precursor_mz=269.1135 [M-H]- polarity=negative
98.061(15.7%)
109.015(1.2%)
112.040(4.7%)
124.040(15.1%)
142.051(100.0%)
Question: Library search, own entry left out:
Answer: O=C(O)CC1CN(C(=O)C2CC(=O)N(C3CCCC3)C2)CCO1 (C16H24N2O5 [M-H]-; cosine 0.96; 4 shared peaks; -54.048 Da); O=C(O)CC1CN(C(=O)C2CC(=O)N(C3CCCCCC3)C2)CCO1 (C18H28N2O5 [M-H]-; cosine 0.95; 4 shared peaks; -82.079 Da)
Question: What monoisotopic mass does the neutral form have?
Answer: 270.1216
Question: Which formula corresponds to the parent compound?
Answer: C12H18N2O5
Question: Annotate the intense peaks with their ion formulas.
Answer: 142.051 C6H8NO3-, 124.040 C6H6NO2-, 112.040 C5H6NO2-, 98.061 C5H8NO-
Question: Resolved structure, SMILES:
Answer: C1C(C(=O)N2CCOC(CC(=O)O)C2)CC(=O)N1C
Question: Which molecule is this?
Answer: 2-[4-(1-methyl-5-oxopyrrolidine-3-carbonyl)morpholin-2-yl]acetic acid
Question: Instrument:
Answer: Bruker timsTOF Pro 2
Question: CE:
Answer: 40 eV
Question: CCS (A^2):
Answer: 184.9
